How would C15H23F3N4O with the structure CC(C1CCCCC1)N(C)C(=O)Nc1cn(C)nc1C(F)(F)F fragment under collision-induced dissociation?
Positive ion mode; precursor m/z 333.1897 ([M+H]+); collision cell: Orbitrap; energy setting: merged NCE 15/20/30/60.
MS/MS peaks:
mz:55.054 int:6 C4H7+; mz:69.070 int:27 C5H9+; mz:163.061 int:100; mz:183.068 int:7 C7H8FN4O+; mz:203.074 int:37 C7H9F2N4O+; mz:313.184 int:37 C15H23F2N4O+; mz:333.190 int:42 C15H24F3N4O+
